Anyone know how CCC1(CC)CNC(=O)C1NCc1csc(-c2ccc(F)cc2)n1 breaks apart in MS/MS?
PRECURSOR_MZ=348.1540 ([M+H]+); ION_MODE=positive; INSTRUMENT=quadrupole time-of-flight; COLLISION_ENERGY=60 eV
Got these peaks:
strong (>30%): 70.9957 122.0405 192.0282
medium (5-30%): 95.0300 165.0173
weak (<5%): 121.0450 145.0114
